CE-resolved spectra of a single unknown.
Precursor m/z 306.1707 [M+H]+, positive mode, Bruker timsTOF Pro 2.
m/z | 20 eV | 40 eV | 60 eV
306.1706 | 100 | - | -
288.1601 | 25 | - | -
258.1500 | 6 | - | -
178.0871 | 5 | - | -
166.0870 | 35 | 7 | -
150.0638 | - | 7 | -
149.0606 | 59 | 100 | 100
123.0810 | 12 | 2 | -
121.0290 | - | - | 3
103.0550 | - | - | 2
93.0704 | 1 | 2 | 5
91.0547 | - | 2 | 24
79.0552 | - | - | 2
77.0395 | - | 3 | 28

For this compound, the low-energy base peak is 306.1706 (C17H24NO4+) and the high-energy base peak is 149.0606 (C9H9O2+).
{"fragments": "288.1601 C17H22NO3+, 166.0870 C9H12NO2+, 149.0606 C9H9O2+, 123.0810 C8H11O+, 91.0547 C7H7+, 77.0395 C6H5+", "formula": "C17H23NO4", "smiles": "C1(O)CC(NC(=O)c2occ3c2CCCC3)C12CCOCC2"}
